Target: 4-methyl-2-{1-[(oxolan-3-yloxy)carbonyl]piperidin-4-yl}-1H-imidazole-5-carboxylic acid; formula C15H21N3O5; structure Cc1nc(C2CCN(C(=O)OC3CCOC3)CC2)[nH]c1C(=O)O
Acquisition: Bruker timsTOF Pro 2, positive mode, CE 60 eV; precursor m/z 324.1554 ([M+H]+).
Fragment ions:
175.0878	100	C10H11N2O+
147.0923	52	C9H11N2+
164.0829	37	C8H10N3O+
147.0565	36	C8H7N2O+
190.0989	34	C10H12N3O+
218.0936	34	C11H12N3O2+
132.0695	30	C8H8N2+
92.0505	28	C6H6N+
192.1143	21	C10H14N3O+
135.0560	19	C7H7N2O+
94.0657	18	C6H8N+
136.0878	18	C7H10N3+
119.0609	17	C7H7N2+
149.0717	17	C8H9N2O+
161.0722	17	C9H9N2O+
120.0815	15	C8H10N+
177.1022	14	C10H13N2O+
135.0923	13	C8H11N2+
77.0393	13
146.0844	11	C9H10N2+
Collision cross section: 172.4
